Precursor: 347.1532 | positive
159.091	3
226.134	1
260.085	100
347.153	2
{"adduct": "[M+H]+", "candidate_formulas": "C13H27FO7S (-0.7 ppm), C17H22N4O2S (-1.2 ppm), C12H22F4N4OS (+2.5 ppm); 32 CHNOPSFCl formulas within 5 ppm", "formula": "C17H22N4O2S", "precursor_ion": "C17H23N4O2S+", "smiles": "Cn1c(CCc2ccccc2)nnc1SCC(=O)N1CCOCC1", "instrument": "Orbitrap ID-X", "collision_energy": "NCE 30"}
